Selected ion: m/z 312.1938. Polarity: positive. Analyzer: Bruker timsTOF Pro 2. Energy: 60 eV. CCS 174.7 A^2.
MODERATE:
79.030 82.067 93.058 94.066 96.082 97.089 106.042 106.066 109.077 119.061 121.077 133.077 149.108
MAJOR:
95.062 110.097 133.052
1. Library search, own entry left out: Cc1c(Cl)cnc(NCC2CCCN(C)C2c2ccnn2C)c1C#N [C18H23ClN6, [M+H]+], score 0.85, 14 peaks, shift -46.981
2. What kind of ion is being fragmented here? [M+H]+
3. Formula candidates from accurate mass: C16H21N7 (+2.2 ppm), C12H26FN3O5 (+2.8 ppm), C11H27FN5O2P (-6.8 ppm), C9H26N7O3P (+9.8 ppm); 22 CHNOPSFCl formulas within 10 ppm
4. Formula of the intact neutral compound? C16H21N7
5. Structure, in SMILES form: Cn1nccc1C1C(CNc2nccnc2C#N)CCCN1C
